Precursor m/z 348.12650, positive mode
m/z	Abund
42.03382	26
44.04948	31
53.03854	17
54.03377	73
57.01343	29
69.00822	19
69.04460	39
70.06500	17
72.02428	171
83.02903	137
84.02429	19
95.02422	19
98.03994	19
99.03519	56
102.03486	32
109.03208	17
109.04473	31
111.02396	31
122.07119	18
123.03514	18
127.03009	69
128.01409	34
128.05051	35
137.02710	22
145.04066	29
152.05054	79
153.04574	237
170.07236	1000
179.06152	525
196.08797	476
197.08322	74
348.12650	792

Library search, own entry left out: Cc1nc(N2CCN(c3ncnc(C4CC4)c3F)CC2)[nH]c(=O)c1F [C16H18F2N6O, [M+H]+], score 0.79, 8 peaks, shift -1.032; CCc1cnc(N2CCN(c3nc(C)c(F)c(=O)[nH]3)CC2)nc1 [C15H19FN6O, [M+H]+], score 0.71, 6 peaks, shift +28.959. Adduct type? [M+H]+. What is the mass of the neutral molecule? 347.1194. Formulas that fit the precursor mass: C16H15F2N5O2 (-0.5 ppm), C11H27ClN3O3PS (-2.0 ppm), C12H24Cl2FN3O3 (+3.9 ppm), C13H21F4NO3S (+4.0 ppm); 36 CHNOPSFCl formulas within 5 ppm. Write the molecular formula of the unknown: C16H15F2N5O2. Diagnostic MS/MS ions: 109.04473 = fluorobenzyl. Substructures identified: benzene ring, piperazine, pyrimidine, aryl fluoride. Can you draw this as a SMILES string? Cc1nc(N2CCN(c3nc4ccc(F)cc4o3)CC2)[nH]c(=O)c1F. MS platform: Orbitrap ID-X, MSn scans merged into one pseudo-MS2. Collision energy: stepped or merged NCE 20/40/45/60.
